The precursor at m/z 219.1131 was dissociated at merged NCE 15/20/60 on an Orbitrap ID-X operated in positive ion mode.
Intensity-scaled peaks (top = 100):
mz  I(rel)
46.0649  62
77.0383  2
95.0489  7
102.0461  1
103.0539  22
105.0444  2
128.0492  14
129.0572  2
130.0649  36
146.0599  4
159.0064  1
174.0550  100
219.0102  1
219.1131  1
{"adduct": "[M+H]+", "fragments": "174.0550 C10H8NO2+, 146.0599 C9H8NO+, 130.0649 C9H8N+, 128.0492 C9H6N+, 46.0649 C2H8N+", "neutral_losses": "C2H7N (dimethylamine or ethylamine) to 174.0550", "diagnostic_ions": "130.0649 = indolylmethyl (quinolinium)", "formula": "C12H14N2O2", "class": "Organoheterocyclic compounds / Indoles and derivatives", "smiles": "C(=O)(O)c1ccc2[nH]cc(CN(C)C)c2c1", "name": "3-[(dimethylamino)methyl]-1H-indole-5-carboxylic acid"}
